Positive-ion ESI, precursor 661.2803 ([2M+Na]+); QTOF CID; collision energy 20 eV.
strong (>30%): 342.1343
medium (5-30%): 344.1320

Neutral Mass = 319.1453
Formula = C14H25NO5S
